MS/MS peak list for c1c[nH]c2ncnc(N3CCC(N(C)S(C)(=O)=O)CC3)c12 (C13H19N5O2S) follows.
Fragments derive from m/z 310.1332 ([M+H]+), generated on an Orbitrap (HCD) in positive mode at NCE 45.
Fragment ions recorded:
147.0664 = 100 (C7H7N4+), 161.0821 = 15 (C8H9N4+), 162.0899 = 13 (C8H10N4+), 173.0822 = 8 (C9H9N4+), 201.1134 = 43 (C11H13N4+), 202.1087 = 29 (C10H12N5+), 216.1245 = 7 (C11H14N5+), 310.1332 = 20 (C13H20N5O2S+)
